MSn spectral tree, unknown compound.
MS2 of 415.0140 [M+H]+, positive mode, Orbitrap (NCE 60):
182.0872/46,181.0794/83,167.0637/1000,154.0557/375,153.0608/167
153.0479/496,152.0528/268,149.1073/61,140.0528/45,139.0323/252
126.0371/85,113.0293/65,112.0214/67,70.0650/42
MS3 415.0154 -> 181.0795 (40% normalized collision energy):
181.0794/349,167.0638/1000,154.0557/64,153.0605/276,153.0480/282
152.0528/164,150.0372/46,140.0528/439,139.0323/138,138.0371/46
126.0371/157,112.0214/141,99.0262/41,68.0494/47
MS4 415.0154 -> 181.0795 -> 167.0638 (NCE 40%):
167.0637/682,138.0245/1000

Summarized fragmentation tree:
C16H20BrN2O2S2+ -(C7H7BrO2S)-> C9H13N2S+ -(CH2)-> C8H11N2S+
Formula	C16H19BrN2O2S2
Smiles	s1c(C)nc2c1C(N(C)S(=O)(=O)c1cc(C)ccc1Br)CCC2
